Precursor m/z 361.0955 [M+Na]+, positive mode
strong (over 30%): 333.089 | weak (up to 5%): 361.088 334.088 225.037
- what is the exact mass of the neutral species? 338.1049
- Possible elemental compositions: C14H18N4O4S (+4.2 ppm), C16H16F2N2O4 (-4.5 ppm), C13H22O8S (+8.1 ppm); 83 CHNOPSFCl formulas within 10 ppm
- What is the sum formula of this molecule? C14H18N4O4S
- Write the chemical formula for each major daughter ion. 333.089 C14H18N2NaO4S+
- Annotated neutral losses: N2 (nitrogen) to 333.089
- Compound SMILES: C#CCCC1(CCNC(=O)c2c(C)oc(C)c2S(N)(=O)=O)N=N1
- Which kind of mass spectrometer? Bruker timsTOF Pro 2
- Which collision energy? 20 eV
- Collision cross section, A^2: 253.4
